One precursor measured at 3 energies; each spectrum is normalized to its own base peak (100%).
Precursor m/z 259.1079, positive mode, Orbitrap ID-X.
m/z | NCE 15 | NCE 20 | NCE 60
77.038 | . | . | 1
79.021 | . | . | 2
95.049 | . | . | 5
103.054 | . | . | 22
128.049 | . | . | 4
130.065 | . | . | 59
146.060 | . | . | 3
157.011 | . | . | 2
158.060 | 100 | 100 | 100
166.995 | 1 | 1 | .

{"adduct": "[M+H]+", "fragments": "158.060 C10H8NO+; 130.065 C9H8N+", "formula": "C14H14N2O3", "smiles": "Cn1cc(C(=O)NC2(C(=O)O)CC2)c2ccccc21"}
